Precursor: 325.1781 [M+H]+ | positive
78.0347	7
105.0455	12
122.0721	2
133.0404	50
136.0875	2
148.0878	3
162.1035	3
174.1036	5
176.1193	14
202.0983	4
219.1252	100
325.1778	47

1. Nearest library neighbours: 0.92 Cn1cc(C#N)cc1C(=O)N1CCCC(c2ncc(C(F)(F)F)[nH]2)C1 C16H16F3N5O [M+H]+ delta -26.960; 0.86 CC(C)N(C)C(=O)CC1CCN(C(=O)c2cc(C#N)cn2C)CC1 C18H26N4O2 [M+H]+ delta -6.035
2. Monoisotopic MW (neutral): 324.1699
3. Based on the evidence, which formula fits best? C17H20N6O
4. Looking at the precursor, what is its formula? C17H21N6O+
5. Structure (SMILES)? Cn1cc(C#N)cc1C(=O)N1CCCC(c2n[nH]c(C3CC3)n2)C1
6. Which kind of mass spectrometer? Bruker timsTOF Pro 2
7. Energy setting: 20/40/60 eV combined
8. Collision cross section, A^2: 181.8
